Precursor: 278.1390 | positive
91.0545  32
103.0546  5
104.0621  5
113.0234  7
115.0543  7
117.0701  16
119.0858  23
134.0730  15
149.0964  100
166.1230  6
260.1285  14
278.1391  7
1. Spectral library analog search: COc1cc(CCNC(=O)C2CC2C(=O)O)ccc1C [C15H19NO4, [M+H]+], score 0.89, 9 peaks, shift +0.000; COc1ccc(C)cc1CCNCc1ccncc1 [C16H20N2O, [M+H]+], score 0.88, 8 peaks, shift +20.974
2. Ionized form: [M+H]+
3. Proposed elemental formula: C15H19NO4
4. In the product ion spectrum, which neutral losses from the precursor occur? H2O (water) to 260.1285
5. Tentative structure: COc1ccc(C)cc1CCNC(=O)C1CC1C(=O)O
6. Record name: 2-{[2-(2-methoxy-5-methylphenyl)ethyl]carbamoyl}cyclopropane-1-carboxylic acid
7. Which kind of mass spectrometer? Bruker timsTOF Pro 2
8. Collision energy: 20/40/60 eV combined
9. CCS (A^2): 166.5
